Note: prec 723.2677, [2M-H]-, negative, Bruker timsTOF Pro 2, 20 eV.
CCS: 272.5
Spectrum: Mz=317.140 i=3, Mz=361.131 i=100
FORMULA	C20H18N4O3
SMILES	c1(-n2cncn2)ccc(C(=O)N2Cc3ccccc3CC2C(=O)O)c(C)c1
